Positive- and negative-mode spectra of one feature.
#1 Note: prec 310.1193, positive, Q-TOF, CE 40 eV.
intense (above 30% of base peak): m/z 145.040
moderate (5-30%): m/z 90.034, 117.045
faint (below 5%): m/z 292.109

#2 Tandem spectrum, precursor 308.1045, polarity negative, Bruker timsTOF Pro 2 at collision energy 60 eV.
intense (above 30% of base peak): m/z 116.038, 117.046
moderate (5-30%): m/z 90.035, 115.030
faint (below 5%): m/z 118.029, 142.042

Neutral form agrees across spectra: 309.1120 from 310.1193 as [M+H]+; 309.1118 from 308.1045 as [M-H]-.
Identify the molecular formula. C17H15N3O3. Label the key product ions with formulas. from the [M-H]- precursor, 117.046 C7H5N2-, 116.038 C7H4N2-, 115.030 C7H3N2-, 90.035 C6H4N-. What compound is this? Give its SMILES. c1(NC(=O)c2cccc3cn[nH]c23)ccc(CCC(=O)O)cc1.
